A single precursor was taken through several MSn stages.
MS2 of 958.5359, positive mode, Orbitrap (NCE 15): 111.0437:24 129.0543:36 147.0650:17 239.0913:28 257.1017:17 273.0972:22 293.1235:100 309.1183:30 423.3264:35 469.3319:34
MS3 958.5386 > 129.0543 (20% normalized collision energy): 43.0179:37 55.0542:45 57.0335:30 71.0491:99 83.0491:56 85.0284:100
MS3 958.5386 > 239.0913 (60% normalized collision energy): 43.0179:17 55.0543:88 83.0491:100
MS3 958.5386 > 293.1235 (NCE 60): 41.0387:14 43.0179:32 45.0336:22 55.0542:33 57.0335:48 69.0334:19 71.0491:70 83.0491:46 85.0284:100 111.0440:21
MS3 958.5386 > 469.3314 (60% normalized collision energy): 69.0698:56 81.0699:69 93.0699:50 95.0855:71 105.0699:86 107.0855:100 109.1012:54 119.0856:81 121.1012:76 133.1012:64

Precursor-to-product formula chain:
C48H80NO18+ -(C42H71NO15)-> C6H9O3+
C48H80NO18+ -(C36H59NO10)-> C12H21O8+
C48H80NO18+ -(C18H35NO14)-> C30H45O4+
Q: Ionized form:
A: [M+NH4]+
Q: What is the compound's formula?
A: C48H76O18
Q: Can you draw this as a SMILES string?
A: CC1CCC2(C(=O)O)CCC3(C(=O)O)C(=CCC4C5(C)CCC(OC6OC(CO)C(O)C(OC7OC(C)C(OC8OC(C)C(O)C(O)C8O)C(O)C7O)C6O)C(C)(C)C5CCC43C)C2C1C
